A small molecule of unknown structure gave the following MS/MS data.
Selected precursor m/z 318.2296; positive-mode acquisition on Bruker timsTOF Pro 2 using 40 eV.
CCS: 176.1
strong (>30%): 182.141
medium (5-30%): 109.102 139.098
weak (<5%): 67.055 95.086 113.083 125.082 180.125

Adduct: [M+H]+
Formula: C17H27N5O
Groups: amide; aniline nitrogen; piperazine
Smiles: Cc1nnc(N2CCN(C(=O)CC3CC4CCC3C4)CC2)n1C
